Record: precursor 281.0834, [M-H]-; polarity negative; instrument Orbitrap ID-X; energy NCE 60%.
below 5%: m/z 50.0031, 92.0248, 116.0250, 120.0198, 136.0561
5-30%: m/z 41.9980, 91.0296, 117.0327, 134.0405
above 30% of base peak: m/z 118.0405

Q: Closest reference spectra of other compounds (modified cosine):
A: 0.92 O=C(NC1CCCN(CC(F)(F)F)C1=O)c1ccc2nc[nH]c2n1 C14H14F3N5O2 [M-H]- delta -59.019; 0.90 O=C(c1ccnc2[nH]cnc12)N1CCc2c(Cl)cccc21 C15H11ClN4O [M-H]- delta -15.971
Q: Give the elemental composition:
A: C15H11FN4O
Q: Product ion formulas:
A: 118.0405 C6H4N3-; 117.0327 C6H3N3-; 41.9980 CNO-
Q: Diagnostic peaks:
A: 41.9980 = cyanate
Q: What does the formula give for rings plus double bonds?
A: 12
Q: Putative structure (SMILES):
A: O=C(c1ccnc2nc[nH]c12)N1CCc2ccc(F)cc21
Q: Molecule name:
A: 6-fluoro-1-{3H-imidazo[4,5-b]pyridine-7-carbonyl}-2,3-dihydro-1H-indole
